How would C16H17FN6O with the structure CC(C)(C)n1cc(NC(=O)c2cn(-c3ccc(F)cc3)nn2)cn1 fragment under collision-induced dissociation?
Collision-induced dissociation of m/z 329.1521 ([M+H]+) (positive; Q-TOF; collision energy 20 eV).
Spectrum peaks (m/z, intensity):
+ (below 5%): [82.0403 [C3H4N3+] / 136.0566 / 149.0517 / 162.0352 / 177.0465 / 189.0464 / 201.0464 / 218.0805 / 329.1536 [C16H18FN6O+]]
++ (5-30%): [217.0893 / 228.0588 / 245.0844]
+++ (above 30% of base peak): [273.0904 [C12H10FN6O+]]
